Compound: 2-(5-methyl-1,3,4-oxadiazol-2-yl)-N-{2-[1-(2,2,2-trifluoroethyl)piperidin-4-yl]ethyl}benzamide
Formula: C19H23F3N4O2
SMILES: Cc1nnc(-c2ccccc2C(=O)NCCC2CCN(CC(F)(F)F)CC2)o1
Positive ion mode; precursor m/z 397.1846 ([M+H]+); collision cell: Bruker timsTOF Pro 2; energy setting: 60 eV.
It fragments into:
>30%: [90.034 [C6H4N+]	105.034 [C7H5O+]	130.030	146.025	160.040	187.051 [C10H7N2O2+]]
5-30%: [77.039 [C6H5+]	102.034 [C7H4N+]	112.038 [C3H5F3N+]	138.053 [C5H7F3N+]	144.045	194.116 [C9H15F3N+]]
Collision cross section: 182.3
